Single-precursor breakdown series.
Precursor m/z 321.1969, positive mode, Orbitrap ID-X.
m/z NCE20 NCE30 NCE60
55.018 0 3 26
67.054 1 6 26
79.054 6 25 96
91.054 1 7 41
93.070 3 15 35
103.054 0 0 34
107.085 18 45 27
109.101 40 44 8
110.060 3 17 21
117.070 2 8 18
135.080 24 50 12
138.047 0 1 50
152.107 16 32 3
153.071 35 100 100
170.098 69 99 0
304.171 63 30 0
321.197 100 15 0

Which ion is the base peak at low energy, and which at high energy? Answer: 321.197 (C18H26FN2O2+) and 153.071 (C9H10FO+), respectively.
Adduct	[M+H]+
Fragments	304.171 C18H23FNO2+, 170.098 C9H13FNO+, 153.071 C9H10FO+, 152.107 C9H14NO+, 138.047 C8H7FO+, 135.080 C9H11O+, 117.070 C9H9+, 110.060 C6H8NO+
Formula	C18H25FN2O2
Smiles	COc1ccc(F)cc1CCNC(=O)C1CC12CCC(N)CC2
